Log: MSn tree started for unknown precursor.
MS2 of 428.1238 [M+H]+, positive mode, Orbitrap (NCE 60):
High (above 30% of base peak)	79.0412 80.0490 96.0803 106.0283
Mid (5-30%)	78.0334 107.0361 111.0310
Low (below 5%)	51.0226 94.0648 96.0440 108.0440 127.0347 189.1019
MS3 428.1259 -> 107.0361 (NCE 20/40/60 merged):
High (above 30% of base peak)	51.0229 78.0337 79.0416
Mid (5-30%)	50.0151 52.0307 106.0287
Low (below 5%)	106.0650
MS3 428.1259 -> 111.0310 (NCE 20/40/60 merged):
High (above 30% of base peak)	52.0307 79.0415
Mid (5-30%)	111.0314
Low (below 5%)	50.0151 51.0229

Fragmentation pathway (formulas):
C19H21F3N3O3S+ -(C13H16F3N2O2S)-> C6H5NO+
formula: C19H20F3N3O3S
smiles: O=C(c1ccncc1)N1CCC(CNS(=O)(=O)c2ccc(C(F)(F)F)cc2)CC1
